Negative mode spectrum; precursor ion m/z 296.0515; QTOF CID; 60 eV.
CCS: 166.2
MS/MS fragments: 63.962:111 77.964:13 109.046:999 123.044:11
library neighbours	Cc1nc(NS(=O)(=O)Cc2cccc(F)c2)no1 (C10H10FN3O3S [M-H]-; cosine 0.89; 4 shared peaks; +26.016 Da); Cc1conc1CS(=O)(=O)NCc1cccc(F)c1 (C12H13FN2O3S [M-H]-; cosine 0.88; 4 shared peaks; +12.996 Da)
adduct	[M-H]-
formula	C12H12FN3O3S
fragments	109.046 C7H6F-, 63.962 O2S-
groups	sulfonamide; benzene ring; aryl fluoride
smiles	O=S(=O)(Cc1ccccc1F)Nc1noc(C2CC2)n1
